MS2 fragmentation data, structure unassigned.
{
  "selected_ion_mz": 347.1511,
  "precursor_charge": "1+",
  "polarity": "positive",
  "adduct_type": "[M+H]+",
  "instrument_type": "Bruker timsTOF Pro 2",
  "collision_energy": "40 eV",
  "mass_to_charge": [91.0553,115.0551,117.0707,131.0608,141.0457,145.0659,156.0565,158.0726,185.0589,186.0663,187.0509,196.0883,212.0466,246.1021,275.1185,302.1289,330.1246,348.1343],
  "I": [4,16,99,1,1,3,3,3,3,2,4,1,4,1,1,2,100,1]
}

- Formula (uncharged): C20H18N4O2
- Which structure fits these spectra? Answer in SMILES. NC(=O)c1ccn(-c2ccc(NC(=O)C3(c4ccccc4)CC3)cc2)n1
- Name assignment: 1-[4-(1-phenylcyclopropaneamido)phenyl]-1H-pyrazole-3-carboxamide
